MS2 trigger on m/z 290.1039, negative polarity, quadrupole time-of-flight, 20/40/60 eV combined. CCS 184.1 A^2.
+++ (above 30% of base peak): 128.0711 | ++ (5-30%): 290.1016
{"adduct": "[M-H]-", "formula": "C15H17NO5", "fragments": "128.0711 C6H10NO2-", "groups": "carboxylic acid, amide, benzene ring, piperidine", "smiles": "O=C(O)C1CCN(C(=O)Cc2ccc3c(c2)OCO3)CC1", "name": "1-[2-(1,3-dioxaindan-5-yl)acetyl]piperidine-4-carboxylic acid"}
